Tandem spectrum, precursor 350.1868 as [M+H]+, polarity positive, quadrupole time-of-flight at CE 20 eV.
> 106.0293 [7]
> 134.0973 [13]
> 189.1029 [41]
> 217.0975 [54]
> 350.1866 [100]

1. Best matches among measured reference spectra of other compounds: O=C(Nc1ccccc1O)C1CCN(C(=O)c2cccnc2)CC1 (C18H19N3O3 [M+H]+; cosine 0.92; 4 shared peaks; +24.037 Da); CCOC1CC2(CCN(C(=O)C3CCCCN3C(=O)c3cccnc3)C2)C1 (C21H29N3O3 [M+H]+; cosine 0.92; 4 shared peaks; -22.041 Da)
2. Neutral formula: C21H23N3O2
3. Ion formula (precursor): C21H24N3O2+
4. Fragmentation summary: 217.0975 C12H13N2O2+; 189.1029 C11H13N2O+; 134.0973 C9H12N+; 106.0293 C6H4NO+
5. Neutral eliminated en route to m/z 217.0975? C9H11N
6. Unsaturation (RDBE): 12
7. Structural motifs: amide; benzene ring; pyridine; piperidine
8. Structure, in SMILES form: CC1Cc2ccccc2N1C(=O)C1CCN(C(=O)c2cccnc2)CC1
9. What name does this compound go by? 2-methyl-1-[1-(pyridine-3-carbonyl)piperidine-4-carbonyl]-2,3-dihydro-1H-indole
